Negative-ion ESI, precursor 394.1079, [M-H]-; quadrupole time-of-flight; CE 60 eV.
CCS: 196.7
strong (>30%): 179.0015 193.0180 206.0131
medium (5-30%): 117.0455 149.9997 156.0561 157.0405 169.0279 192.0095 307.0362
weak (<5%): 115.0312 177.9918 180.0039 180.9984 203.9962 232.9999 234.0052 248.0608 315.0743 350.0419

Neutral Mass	395.1149
Precursor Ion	C20H17ClN5O2-
Fragments	179.0015 C8H4ClN2O-; 157.0405 C9H5N2O-; 117.0455 C7H5N2-
Formula	C20H18ClN5O2
Rdbe	14
Smiles	CCCN(Cc1nc2cc(Cl)ccc2c(=O)[nH]1)C(=O)c1ccn2ccnc2c1
